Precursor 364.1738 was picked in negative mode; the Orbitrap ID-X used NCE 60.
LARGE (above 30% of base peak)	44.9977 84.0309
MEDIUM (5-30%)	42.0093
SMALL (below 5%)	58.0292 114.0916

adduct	[M+HCOO]-
neutral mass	319.1757
formula	C14H21N7O2
precursor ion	C15H22N7O4-
fragments	84.0309 CH2N5-; 58.0292 C2H4NO-
rdbe	8
smiles	C(Nn1nnnc1N)c1ccc(OCC(=O)NC(C)(C)C)cc1
